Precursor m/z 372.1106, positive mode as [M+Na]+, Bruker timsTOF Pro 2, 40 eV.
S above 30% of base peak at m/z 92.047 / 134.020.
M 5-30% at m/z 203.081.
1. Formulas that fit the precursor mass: C15H19N5O3S (+1.5 ppm), C12H25F2NO4S2 (+5.9 ppm), C9H19ClF3N7O2 (-7.8 ppm); 78 CHNOPSFCl formulas within 10 ppm
2. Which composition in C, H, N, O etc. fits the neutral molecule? C15H19N5O3S
3. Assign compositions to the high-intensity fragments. 92.047 C4H7NNa+
4. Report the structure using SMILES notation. Cc1ccc(S(=O)(=O)Nc2[nH]nnc2C(=O)N2CCCC2)c(C)c1
